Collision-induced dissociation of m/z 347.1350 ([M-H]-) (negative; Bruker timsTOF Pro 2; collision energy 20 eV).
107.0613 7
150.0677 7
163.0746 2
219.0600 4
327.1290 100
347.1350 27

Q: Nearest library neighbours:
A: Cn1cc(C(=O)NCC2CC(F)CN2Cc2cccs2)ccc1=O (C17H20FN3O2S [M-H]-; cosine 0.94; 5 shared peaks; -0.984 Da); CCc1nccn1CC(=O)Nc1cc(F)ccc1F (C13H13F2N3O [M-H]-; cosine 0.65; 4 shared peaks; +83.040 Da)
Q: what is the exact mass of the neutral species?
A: 348.1420
Q: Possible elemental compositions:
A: C17H21FN4OS (+0.8 ppm), C12H25FO10 (-2.6 ppm), C20H20N4S (+4.0 ppm); 68 CHNOPSFCl formulas within 10 ppm
Q: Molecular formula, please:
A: C17H21FN4OS
Q: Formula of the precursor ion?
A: C17H20FN4OS-
Q: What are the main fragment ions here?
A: 327.1290 C17H19N4OS-; 150.0677 C7H8N3O-; 107.0613 C6H7N2-
Q: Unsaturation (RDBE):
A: 9
Q: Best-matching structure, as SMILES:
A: Cc1ncc(C(=O)NCC2CC(F)CN2Cc2cccs2)c(C)n1
